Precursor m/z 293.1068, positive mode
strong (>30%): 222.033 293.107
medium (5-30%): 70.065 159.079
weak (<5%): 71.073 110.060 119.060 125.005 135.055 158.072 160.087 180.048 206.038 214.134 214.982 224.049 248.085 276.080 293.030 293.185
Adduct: [M+H]+
Formula: C13H16N4O2S
Fragments: 222.033 C9H8N3O2S+; 159.079 C9H9N3+; 70.065 C4H8N+
Rdbe: 8
Groups: sulfonamide; pyridine; pyrazole
Smiles: Cc1ccnc(-n2cc(S(=O)(=O)NC3(C)CC3)cn2)c1
Instrument: Orbitrap ID-X
Collision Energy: NCE 20%
